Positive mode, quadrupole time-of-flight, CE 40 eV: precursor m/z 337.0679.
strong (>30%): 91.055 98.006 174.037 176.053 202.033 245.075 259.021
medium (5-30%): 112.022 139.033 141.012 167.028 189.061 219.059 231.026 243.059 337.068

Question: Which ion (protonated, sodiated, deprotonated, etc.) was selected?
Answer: [M+H]+
Question: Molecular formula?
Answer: C15H16N2O3S2
Question: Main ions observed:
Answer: 259.021 C9H11N2O3S2+; 245.075 C13H13N2OS+; 202.033 C11H8NOS+; 174.037 C10H8NS+; 98.006 C4H4NS+
Question: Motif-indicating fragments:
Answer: 91.055 = benzyl/tropylium
Question: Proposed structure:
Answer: O=C(NC1CCS(=O)(=O)C1)c1cnc(Cc2ccccc2)s1
